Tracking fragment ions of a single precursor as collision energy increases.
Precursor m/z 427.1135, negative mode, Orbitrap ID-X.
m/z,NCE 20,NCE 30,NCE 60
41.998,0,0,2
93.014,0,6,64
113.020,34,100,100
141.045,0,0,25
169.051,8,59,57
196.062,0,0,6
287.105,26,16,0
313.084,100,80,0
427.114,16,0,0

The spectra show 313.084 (C17H9N6O-) as the strongest signal at low energy, with 113.020 (C6H3F2-) taking its place at high energy.
{"adduct": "[M-H]-", "fragments": "313.084 C17H9N6O-; 287.105 C16H11N6-; 113.020 C6H3F2-; 93.014 C6H2F-", "formula": "C23H14F2N6O", "smiles": "O=C(Nc1cccc(-c2ccc3nnc(-c4ccncc4)n3n2)c1)c1c(F)cccc1F"}
